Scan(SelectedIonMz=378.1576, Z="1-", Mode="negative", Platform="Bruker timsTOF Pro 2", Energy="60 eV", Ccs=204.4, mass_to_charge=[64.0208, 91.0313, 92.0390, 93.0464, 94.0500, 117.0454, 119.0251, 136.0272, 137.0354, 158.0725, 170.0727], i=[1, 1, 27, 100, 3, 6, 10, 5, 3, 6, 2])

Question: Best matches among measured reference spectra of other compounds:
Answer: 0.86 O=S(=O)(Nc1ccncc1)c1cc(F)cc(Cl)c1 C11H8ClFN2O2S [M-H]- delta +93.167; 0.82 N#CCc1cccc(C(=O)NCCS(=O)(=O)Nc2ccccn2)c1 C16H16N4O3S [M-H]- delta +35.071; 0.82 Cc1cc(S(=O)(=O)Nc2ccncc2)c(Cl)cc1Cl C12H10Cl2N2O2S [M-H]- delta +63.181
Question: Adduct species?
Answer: [M-H]-
Question: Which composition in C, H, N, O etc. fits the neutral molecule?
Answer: C20H21N5O3
Question: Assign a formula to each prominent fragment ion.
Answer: 158.0725 C9H8N3-, 119.0251 C6H3N2O-, 93.0464 C5H5N2-, 92.0390 C5H4N2-
Question: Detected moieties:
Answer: ester; amide; pyridine; pyrazole
Question: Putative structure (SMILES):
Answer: Cc1c(C(=O)Nc2cncc(C(=O)OC(C)(C)C)c2)cnn1-c1ccccn1
Question: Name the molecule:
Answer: tert-butyl 5-[5-methyl-1-(pyridin-2-yl)-1H-pyrazole-4-amido]pyridine-3-carboxylate
